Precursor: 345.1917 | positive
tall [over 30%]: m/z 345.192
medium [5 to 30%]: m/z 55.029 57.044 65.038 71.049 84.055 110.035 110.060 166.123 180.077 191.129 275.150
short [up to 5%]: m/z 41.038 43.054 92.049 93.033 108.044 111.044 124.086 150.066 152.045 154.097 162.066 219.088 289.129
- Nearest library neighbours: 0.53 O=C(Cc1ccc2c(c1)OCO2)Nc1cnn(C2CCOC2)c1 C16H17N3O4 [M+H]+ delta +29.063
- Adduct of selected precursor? [M+H]+
- Suggest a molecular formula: C18H24N4O3
- Write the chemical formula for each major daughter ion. 275.150 C14H19N4O2+; 180.077 C8H10N3O2+; 166.123 C10H16NO+; 110.060 C6H8NO+; 110.035 C4H4N3O+; 84.055 C3H6N3+; 71.049 C4H7O+; 65.038 C5H5+
- Give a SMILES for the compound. CCCCOc1ccc(NC(=O)Nc2cnn(C3CCOC3)c2)cc1
- Which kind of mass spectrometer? Orbitrap ID-X, MSn scans merged into one pseudo-MS2
- Energy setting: stepped or merged NCE 20/40/45/60
